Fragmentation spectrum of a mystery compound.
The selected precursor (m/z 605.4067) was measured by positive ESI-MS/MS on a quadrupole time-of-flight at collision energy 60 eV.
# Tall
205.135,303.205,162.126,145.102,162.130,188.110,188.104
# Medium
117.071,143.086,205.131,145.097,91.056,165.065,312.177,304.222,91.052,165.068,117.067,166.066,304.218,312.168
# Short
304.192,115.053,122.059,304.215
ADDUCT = [2M+H]+
PRECURSOR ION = C36H53N4O4+
DIAGNOSTIC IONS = 91.056 = benzyl/tropylium
FORMULA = C18H26N2O2
GROUPS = alcohol; urea; benzene ring; pyrrolidine
NAME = 3-benzyl-N-[(1r,4r)-4-hydroxycyclohexyl]pyrrolidine-1-carboxamide
SMILES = O=C(NC1CCC(O)CC1)N1CCC(Cc2ccccc2)C1
